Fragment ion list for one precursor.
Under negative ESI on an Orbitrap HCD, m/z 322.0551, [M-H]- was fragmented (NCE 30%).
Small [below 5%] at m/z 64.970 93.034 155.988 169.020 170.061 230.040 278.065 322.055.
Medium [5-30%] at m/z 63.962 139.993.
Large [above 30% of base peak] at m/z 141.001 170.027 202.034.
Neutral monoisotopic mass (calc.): 323.0628. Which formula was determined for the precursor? C15H13FNO4S-. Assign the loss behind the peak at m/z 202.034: C7H4O2. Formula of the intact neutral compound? C15H14FNO4S. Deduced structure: c1(F)ccc(CN(C)S(=O)(=O)c2ccc(C(=O)O)cc2)cc1.
